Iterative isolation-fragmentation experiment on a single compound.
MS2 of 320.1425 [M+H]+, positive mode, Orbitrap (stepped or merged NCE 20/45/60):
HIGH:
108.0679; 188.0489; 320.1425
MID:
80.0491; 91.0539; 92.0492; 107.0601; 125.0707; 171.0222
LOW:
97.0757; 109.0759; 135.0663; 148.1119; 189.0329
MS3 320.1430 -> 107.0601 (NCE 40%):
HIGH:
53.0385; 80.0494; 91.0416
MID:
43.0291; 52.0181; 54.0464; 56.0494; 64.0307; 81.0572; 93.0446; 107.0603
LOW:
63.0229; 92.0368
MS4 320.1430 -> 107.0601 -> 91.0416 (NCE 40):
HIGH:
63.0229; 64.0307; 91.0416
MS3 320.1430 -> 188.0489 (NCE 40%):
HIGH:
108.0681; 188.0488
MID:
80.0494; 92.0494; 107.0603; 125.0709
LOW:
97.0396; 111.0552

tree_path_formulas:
C16H22N3O2S+ -(C10H15NO2S)-> C6H7N2+ -(H2N)-> C6H5N+
C16H22N3O2S+ -(C10H12)-> C6H10N3O2S+
Q: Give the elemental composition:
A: C16H21N3O2S
Q: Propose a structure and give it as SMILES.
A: c1ccc(CCC(C)NS(=O)(=O)c2cnc(N)c(C)c2)cc1
